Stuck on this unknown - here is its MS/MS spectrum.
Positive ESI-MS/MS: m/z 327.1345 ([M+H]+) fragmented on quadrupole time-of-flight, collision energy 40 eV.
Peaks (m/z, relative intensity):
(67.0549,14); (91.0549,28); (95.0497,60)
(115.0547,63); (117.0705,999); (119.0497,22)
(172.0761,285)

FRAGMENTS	172.0761 C11H10NO+, 95.0497 C6H7O+
FORMULA	C18H18N2O4
RDBE	11
SMILES	Cc1ccc(-c2cnc(CN3C(=O)OC4(CCCC4)C3=O)o2)cc1
